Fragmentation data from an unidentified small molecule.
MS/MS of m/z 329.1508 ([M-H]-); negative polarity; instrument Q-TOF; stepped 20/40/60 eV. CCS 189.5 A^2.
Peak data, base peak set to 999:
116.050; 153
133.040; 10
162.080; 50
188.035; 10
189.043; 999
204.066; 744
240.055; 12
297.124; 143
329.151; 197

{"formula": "C18H22N2O4", "groups": "ester, amide, methoxy, benzene ring", "smiles": "CCC(C)c1cc(C(=O)NC(Cc2ccccc2)C(=O)OC)on1"}
